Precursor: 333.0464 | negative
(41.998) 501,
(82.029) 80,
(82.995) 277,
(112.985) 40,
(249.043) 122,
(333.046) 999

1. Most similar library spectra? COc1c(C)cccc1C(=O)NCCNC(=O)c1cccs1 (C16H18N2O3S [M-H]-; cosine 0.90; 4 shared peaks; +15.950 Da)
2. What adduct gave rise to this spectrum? [M-H]-
3. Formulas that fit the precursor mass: C13H19Cl2F3S (0.0 ppm), C12H5F3N8O (-0.5 ppm), C16H15ClN2O2S (-1.8 ppm), C12H13F2N2O5P (+2.0 ppm), C7H14ClF2N6O3P (+4.5 ppm); 53 CHNOPSFCl formulas within 5 ppm
4. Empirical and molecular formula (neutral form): C16H15ClN2O2S
5. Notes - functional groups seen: amide; lactam; benzene ring; thiophene; aryl chloride
6. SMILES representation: O=C(NCC1CC(=O)N(c2ccc(Cl)cc2)C1)c1cccs1
7. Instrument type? Orbitrap ID-X
8. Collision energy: 20% (normalized)
